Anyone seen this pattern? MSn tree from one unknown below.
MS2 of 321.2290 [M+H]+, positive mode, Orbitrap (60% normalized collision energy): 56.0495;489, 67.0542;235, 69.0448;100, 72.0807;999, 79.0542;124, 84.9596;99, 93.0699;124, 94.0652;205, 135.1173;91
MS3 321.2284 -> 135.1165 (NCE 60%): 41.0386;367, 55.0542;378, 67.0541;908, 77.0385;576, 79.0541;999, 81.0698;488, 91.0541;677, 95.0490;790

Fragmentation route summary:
C17H29N4O2+ -(C7H14N4O2)-> C10H15+
Question: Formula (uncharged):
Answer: C17H28N4O2
Question: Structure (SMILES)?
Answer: CC(O)c1cn(C2CN(C(=O)CCCC3CCCCC3)C2)nn1
